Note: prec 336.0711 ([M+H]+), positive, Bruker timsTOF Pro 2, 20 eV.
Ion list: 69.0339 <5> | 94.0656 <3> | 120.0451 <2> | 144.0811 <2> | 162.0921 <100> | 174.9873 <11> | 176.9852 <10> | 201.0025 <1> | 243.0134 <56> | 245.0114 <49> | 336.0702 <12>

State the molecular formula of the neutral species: C15H18BrN3O
Compound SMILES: Cc1nn(C(C)CC(=O)Nc2ccccc2)c(C)c1Br
